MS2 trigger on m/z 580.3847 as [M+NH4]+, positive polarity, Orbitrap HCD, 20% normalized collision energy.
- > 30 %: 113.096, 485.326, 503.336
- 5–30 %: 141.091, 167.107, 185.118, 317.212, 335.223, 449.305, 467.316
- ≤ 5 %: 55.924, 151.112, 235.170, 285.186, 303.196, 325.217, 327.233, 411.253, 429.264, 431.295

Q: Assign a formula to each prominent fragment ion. 503.336 C30H47O6+, 485.326 C30H45O5+, 113.096 C7H13O+. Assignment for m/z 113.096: C7H13O+. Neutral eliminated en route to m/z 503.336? C2H7NO2. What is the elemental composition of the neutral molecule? C32H50O8. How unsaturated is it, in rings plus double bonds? 8. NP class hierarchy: Terpenoids > Triterpenoids > Cucurbitane triterpenoids. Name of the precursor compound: Cucurbitacin IIa. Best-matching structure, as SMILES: CC(=O)OC(C)(C)CCC(=O)C(C)(O)C1C(O)CC2(C)C3CC=C4C(CC(O)C(O)C4(C)C)C3(C)C(=O)CC12C.
